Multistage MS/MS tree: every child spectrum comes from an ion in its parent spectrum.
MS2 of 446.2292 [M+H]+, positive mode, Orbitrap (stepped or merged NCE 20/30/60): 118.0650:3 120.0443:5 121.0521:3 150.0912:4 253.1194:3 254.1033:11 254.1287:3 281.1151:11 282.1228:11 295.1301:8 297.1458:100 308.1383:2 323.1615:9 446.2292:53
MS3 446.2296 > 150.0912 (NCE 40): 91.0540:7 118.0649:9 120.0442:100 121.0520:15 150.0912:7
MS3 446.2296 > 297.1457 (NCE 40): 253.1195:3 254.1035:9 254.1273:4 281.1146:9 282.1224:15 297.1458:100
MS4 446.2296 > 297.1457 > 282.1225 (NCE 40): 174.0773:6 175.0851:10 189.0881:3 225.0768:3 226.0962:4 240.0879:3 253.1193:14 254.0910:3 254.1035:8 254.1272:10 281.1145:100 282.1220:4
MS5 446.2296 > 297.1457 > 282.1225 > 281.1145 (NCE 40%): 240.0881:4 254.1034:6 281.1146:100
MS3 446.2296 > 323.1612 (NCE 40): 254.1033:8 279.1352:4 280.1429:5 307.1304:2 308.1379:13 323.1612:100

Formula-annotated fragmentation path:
C24H28N7O2+ -(C15H16N6O)-> C9H12NO+
C24H28N7O2+ -(C9H11NO)-> C15H17N6O+ -(CH3)-> C14H14N6O+ -(H)-> C14H13N6O+
C24H28N7O2+ -(C7H9NO)-> C17H19N6O+
Predicted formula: C24H27N7O2. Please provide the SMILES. COc1cccc(Nc2nc(N3CCN(c4ccccc4OC)CC3)nc3c2cnn3C)c1.
